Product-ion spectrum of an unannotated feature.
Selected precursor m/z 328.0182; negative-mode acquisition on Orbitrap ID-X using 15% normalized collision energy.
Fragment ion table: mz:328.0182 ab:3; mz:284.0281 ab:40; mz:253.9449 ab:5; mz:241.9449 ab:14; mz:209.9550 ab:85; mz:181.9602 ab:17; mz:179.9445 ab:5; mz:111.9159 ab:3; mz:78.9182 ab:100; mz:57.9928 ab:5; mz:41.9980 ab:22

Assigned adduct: [M-H]-. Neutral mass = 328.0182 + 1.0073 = 329.0255 Da.
Allowing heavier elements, C13H16BrNO4 fits at -2.4 ppm (RDBE 6).
Can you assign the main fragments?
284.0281 C12H15BrNO2-, loss of carbon dioxide (CO2)
253.9449 C9H5BrNO3-, loss of C4H10O
241.9449 C8H5BrNO3-, loss of C5H10O
209.9550 C8H5BrNO-, loss of C5H10O3
181.9602 C7H5BrN-, loss of C6H10O4
179.9445 C7H3BrN-, loss of C6H12O4
78.9182 Br-, loss of C13H15NO4; bromide
57.9928 CNO2-, loss of C12H15BrO2
41.9980 CNO-, loss of C12H15BrO3; cyanate
Give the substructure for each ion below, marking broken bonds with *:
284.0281 *C(NC(=O)OC(C)(C)C)c1ccc(Br)cc1
253.9449 *C(=O)NC(C(=O)O)c1ccc(Br)cc1
181.9602 *NC(*)c1ccc(Br)cc1
179.9445 *NC(*)c1ccc(Br)cc1
The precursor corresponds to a C13H16BrNO4 species with structure CC(C)(C)OC(=O)NC(C(=O)O)c1ccc(Br)cc1.
